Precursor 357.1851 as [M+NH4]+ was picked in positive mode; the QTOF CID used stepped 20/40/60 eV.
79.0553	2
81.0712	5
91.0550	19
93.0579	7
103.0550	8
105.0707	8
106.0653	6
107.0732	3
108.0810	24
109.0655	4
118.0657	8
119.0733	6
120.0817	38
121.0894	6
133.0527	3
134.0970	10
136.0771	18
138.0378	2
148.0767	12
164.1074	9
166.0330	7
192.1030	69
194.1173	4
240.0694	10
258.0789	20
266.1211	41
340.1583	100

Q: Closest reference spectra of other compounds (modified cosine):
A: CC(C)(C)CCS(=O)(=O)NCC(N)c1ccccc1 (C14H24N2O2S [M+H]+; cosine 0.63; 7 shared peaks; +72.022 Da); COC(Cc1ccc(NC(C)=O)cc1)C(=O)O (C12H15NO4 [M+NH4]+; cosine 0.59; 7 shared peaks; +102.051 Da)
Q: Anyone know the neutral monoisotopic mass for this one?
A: 339.1504
Q: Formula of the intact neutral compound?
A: C17H25NO4S
Q: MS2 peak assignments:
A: 340.1583 C17H26NO4S+, 266.1211 C14H20NO2S+, 258.0789 C11H16NO4S+, 192.1030 C11H14NO2+, 136.0771 C8H10NO+, 120.0817 C8H10N+, 108.0810 C7H10N+, 91.0550 C7H7+
Q: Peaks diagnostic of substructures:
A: 91.0550 = benzyl/tropylium
Q: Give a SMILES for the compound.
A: CCOCC(=O)Nc1cccc(CS(=O)(=O)C2CCCCC2)c1
Q: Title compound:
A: N-{3-[(cyclohexanesulfonyl)methyl]phenyl}-2-ethoxyacetamide
